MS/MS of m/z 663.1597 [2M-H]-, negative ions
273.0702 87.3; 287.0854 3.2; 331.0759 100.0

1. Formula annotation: C16H16N2O4S
2. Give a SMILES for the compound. Cc1cc(OCC(=O)O)ccc1NC(=O)c1csc(C2CC2)n1
3. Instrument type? Bruker timsTOF Pro 2
4. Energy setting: stepped 20/40/60 eV
5. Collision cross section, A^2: 240.3
